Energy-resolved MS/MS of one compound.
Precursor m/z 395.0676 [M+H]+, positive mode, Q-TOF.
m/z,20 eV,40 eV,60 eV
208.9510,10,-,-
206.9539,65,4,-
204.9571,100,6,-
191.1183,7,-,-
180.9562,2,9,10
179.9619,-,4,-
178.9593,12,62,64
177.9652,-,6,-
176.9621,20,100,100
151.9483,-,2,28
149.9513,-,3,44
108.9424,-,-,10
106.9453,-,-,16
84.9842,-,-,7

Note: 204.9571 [C6H3Cl2N2O2+] is the top peak at low CE, replaced by 176.9621 [C5H3Cl2N2O+] once the energy is high.
1. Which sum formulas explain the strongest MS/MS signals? 204.9571 C6H3Cl2N2O2+, 176.9621 C5H3Cl2N2O+
2. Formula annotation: C17H16Cl2N4O3
3. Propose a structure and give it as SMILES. CCOc1ccc(N(CCC#N)C(=O)Cn2ncc(Cl)c(Cl)c2=O)cc1
4. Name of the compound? N-(2-cyanoethyl)-2-(4,5-dichloro-6-oxo-1,6-dihydropyridazin-1-yl)-N-(4-ethoxyphenyl)acetamide
